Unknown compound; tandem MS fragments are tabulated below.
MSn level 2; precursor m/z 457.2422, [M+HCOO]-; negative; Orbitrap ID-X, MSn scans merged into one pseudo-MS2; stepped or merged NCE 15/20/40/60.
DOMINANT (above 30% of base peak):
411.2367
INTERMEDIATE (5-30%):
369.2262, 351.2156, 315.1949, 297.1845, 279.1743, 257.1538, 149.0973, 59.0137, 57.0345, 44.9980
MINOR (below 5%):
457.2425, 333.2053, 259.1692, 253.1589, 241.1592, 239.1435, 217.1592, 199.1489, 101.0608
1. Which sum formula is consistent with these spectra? C22H36O7
2. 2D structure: CC(=O)OC1C2CCC3C(C)(O)C4CC(O)C(C)(C)C4(O)C(O)CC13CC2(C)O
3. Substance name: Grayanotoxin i
